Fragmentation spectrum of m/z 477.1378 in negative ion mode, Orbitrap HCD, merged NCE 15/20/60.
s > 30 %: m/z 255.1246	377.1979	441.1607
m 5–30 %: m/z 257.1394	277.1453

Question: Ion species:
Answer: [M+Cl]-
Question: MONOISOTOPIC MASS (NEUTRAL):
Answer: 442.1686
Question: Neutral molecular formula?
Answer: C19H27FN4O5S
Question: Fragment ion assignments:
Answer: 441.1607 C19H26FN4O5S-; 377.1979 C19H26FN4O3-; 255.1246 C14H15N4O-
Question: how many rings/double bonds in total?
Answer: 8
Question: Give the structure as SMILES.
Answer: CN1c2cc(F)c(NC(=O)C3CCCN(C(=O)OC(C)(C)C)C3)cc2N(C)S1(=O)=O
